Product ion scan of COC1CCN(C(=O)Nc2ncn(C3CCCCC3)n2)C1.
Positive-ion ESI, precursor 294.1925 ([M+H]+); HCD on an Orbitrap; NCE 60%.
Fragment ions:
>30%: m/z 70.0648 102.0910
5-30%: m/z 111.0298 55.0540 100.0389
<5%: m/z 83.0851 68.0492 70.0284 128.0704
